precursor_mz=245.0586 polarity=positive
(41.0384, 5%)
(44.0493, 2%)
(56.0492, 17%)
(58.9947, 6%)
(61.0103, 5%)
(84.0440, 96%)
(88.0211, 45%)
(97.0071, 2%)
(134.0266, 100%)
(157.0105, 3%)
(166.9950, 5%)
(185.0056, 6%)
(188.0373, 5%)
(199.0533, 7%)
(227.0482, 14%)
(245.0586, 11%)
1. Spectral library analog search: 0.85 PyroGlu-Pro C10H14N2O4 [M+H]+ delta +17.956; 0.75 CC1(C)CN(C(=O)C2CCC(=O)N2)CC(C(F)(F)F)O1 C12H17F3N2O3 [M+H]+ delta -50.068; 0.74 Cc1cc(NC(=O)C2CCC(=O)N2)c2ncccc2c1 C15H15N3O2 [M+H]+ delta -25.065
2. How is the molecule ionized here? [M+H]+
3. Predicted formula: C9H12N2O4S
4. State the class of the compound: Amino acids, peptides, and analogues
5. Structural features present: carboxylic acid, amide, lactam, thioether
6. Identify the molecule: Pidotimod
7. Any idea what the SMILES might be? O=C(O)C1CSCN1C(=O)C1CCC(=O)N1
8. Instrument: Orbitrap ID-X
9. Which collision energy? merged NCE 20/30/60
